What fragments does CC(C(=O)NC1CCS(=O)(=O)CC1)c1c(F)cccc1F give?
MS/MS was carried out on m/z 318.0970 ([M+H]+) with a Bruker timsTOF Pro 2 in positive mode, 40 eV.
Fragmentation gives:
large (30-100%): 141.0515 [C8H7F2+]. medium (5-30%): 101.0388 [C8H5+], 121.0453 [C8H6F+], 133.0322 [C5H9O2S+], 150.0588 [C5H12NO2S+].
